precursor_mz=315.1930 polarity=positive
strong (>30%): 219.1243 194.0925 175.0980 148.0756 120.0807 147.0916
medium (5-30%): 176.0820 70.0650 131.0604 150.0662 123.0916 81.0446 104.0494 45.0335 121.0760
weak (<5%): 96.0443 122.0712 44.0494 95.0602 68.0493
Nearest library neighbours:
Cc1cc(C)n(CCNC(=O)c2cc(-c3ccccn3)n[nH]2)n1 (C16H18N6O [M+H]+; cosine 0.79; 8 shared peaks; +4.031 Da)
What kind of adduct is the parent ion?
[M+H]+
What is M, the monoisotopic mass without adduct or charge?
314.1855
Chemical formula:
C16H22N6O
Annotation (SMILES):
Cc1cc(C)n(CCNC(=O)c2ccc(N3CCCC3)nn2)n1
Instrument:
Orbitrap ID-X
CE:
NCE 60
